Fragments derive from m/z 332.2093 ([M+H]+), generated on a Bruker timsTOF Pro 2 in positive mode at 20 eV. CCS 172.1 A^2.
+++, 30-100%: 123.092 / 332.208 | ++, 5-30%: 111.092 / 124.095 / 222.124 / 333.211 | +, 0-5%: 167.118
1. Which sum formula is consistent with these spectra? C17H25N5O2
2. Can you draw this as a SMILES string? Cc1nn(C)c(C)c1CNC(=O)C1CCCOC1c1ccnn1C
3. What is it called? (2R,3R)-2-(1-methyl-1H-pyrazol-5-yl)-N-[(1,3,5-trimethyl-1H-pyrazol-4-yl)methyl]oxane-3-carboxamide
